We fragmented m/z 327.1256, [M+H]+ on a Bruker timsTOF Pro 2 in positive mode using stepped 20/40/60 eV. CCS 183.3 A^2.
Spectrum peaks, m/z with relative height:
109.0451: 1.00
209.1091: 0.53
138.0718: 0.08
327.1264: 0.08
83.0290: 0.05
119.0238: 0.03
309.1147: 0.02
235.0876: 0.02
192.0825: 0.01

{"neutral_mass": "326.1179", "precursor_ion": "C17H16FN4O2+", "fragments": "209.1091 C11H14FN2O+; 138.0718 C8H9FN+; 109.0451 C7H6F+", "diagnostic_ions": "109.0451 = fluorobenzyl", "formula": "C17H15FN4O2", "rdbe": "12", "groups": "amide, lactam, nitrile, benzene ring, aryl fluoride", "smiles": "C(c1ccc(F)cc1)N1CCC(NC(=O)c2cc(C#N)c[nH]2)C1=O", "name": "4-cyano-N-{1-[(4-fluorophenyl)methyl]-2-oxopyrrolidin-3-yl}-1H-pyrrole-2-carboxamide"}
